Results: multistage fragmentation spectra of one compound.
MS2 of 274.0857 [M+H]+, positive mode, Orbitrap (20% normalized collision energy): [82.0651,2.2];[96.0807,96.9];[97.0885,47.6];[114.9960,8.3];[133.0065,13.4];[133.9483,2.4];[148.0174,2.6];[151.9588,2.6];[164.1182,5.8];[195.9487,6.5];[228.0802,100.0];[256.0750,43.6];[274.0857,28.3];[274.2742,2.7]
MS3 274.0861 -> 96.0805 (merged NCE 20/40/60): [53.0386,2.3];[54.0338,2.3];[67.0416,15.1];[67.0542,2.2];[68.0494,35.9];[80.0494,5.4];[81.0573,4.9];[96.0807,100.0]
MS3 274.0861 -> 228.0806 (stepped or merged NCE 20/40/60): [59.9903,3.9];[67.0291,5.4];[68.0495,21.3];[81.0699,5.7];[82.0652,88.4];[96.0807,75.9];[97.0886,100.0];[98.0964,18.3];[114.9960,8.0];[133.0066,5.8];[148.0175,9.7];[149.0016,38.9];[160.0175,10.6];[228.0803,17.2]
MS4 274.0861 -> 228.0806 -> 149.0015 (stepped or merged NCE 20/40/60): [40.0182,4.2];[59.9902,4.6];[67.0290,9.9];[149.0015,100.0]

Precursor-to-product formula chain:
C10H16N3O4S+ -(C4H6N2O4S)-> C6H10N+
C10H16N3O4S+ -(CH2O2)-> C9H14N3O2S+
Proposed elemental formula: C10H15N3O4S
Putative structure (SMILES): CCC1(C(=O)O)CCN(S(=O)(=O)c2cnc[nH]2)C1
